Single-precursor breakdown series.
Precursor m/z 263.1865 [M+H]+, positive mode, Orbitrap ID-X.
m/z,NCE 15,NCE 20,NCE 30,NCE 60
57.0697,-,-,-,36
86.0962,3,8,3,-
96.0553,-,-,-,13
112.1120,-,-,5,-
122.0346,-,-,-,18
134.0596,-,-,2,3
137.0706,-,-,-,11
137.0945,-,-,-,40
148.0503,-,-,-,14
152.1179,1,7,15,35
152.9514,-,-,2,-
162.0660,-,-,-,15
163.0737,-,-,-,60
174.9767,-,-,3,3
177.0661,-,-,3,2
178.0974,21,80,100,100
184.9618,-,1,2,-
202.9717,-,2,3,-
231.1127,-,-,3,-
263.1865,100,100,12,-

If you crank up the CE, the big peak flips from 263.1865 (C14H23N4O+) to 178.0974 (C9H12N3O+).
Q: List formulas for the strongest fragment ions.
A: 178.0974 C9H12N3O+, 163.0737 C8H9N3O+, 162.0660 C8H8N3O+, 152.1179 C8H14N3+, 148.0503 C7H6N3O+, 137.0945 C7H11N3+, 122.0346 C5H4N3O+, 96.0553 C4H6N3+
Q: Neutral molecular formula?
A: C14H22N4O
Q: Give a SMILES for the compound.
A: CC1CC(NC(=O)Nc2cnc(C(C)(C)C)nc2)C1
Q: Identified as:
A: 1-(2-tert-butylpyrimidin-5-yl)-3-(3-methylcyclobutyl)urea
